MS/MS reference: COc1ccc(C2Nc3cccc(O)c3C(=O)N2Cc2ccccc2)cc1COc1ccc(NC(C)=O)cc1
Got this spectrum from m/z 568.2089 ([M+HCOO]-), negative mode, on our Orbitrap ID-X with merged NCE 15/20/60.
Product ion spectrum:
118.0294 6 C7H4NO-
134.0243 72 C7H4NO2-
149.0477 28 C8H7NO2-
150.0559 4 C8H8NO2-
160.0271 4 C8H4N2O2-
251.0816 6 C15H11N2O2-
490.1750 15 C30H24N3O4-
522.2018 100 C31H28N3O5-
